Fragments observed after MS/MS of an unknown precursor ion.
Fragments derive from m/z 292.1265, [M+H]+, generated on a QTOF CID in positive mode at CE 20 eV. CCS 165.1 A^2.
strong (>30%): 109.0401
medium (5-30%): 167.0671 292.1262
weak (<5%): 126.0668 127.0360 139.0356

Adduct [M+H]+ -> M = 292.1265 - 1.0073 = 291.1192 Da
Elemental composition C15H15F2N3O (+3.1 ppm, RDBE 9), picked from 24 formulas within 10 ppm.
Fragment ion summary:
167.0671 C10H9F2+, loss of C5H7N3O
126.0668 C5H8N3O+, loss of C10H8F2
109.0401 C5H5N2O+, loss of C10H11F2N
Everything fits Cn1cc(C(=O)NCC2(c3ccc(F)cc3F)CC2)cn1, a C15H15F2N3O molecule.
